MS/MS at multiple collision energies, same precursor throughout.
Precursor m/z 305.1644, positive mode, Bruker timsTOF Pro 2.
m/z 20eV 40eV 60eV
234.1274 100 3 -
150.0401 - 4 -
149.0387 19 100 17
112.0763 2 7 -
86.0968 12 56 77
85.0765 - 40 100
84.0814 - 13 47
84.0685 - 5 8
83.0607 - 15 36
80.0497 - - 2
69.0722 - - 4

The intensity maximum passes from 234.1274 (C9H20N3O2S+) at low energy to 85.0765 (C4H9N2+) at high energy.
adduct: [M+H]+
fragments: 234.1274 C9H20N3O2S+, 86.0968 C5H12N+, 85.0765 C4H9N2+, 84.0814 C5H10N+, 83.0607 C4H7N2+
formula: C12H24N4O3S
name: N-ethyl-4-(piperidine-1-sulfonyl)piperazine-1-carboxamide
smiles: CCNC(=O)N1CCN(S(=O)(=O)N2CCCCC2)CC1
